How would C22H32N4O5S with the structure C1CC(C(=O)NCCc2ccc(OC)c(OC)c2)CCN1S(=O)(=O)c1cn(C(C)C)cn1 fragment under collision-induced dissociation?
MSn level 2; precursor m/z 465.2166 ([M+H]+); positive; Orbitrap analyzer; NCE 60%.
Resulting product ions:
Dominant (over 30%): 191.0482; 202.0643 | Intermediate (5 to 30%): 67.0540; 70.0649; 82.0648; 83.0727; 110.0598; 141.0478; 148.0173; 149.0013; 150.0673; 157.0427; 159.0583; 160.0172; 165.0908; 190.0641; 214.0644; 256.1112 | Minor (up to 5%): 111.0914; 114.0371
